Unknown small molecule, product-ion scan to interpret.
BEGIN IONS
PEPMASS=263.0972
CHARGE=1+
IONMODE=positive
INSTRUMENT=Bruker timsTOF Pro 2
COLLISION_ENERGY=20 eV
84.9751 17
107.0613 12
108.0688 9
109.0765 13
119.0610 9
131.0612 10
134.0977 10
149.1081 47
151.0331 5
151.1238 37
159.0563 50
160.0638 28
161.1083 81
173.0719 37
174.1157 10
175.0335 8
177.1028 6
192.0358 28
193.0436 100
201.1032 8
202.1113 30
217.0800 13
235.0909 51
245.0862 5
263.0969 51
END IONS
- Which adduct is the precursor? [M+H]+
- What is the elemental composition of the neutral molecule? C12H14N4OS
- Functional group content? amide; aniline nitrogen; benzene ring
- Compound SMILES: CCCNc1ccccc1NC(=O)c1csnn1
